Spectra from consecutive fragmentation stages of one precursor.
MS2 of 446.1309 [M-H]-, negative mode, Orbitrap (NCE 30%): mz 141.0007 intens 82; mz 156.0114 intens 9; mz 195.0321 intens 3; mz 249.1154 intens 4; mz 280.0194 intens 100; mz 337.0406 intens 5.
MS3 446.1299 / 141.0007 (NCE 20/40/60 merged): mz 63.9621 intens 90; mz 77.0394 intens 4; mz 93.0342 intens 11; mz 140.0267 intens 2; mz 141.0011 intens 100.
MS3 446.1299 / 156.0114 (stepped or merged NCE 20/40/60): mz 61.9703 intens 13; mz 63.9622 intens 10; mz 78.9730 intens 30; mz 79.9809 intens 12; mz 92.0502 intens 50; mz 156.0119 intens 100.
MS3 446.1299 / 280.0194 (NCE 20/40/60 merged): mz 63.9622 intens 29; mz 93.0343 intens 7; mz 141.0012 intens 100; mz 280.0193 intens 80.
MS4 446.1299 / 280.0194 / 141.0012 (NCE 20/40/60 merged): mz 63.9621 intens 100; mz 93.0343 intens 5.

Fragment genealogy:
C22H25ClN3O3S-, minus C16H20ClN3O gives C6H5O2S-
C22H25ClN3O3S-, minus C16H19ClN2O gives C6H6NO2S-
1. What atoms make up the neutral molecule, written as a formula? C22H26ClN3O3S
2. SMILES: Cc1cc(Cl)ccc1N(CC(=O)NN=C1CCCCCC1)S(=O)(=O)c1ccccc1
